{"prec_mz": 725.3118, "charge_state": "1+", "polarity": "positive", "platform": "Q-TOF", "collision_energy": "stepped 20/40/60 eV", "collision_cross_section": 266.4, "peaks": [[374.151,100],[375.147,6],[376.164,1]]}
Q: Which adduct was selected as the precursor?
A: [2M+Na]+
Q: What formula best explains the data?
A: C17H25N3O3S
Q: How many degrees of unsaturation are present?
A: 7
